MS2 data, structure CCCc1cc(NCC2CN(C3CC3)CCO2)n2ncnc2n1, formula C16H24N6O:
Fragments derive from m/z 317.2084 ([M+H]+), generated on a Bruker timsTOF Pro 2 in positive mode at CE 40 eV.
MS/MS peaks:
LARGE [> 30 %] | 216.1250 [C11H14N5+] / 190.1101 [C9H12N5+] / 163.0988 [C8H11N4+] / 140.1077 [C8H14NO+]
MEDIUM [5–30 %] | 218.1408 [C11H16N5+] / 204.1249 [C10H14N5+] / 138.0920 [C8H12NO+] / 137.0829 / 114.0917 [C6H12NO+] / 98.0968 [C6H12N+] / 96.0812 [C6H10N+] / 84.0811 [C5H10N+]
